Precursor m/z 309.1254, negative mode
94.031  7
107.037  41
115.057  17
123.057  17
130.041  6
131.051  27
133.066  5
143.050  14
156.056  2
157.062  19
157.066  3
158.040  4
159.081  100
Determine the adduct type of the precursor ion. [M-H]-. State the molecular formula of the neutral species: C18H18N2O3. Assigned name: N-[(3-hydroxypyridin-2-yl)methyl]-2,3-dihydrospiro[1-benzopyran-4,1'-cyclopropane]-3'-carboxamide. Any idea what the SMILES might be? C12(CCOc3ccccc31)CC2C(=O)NCc1ncccc1O. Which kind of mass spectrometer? Bruker timsTOF Pro 2. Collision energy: 60 eV. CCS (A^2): 183.6.
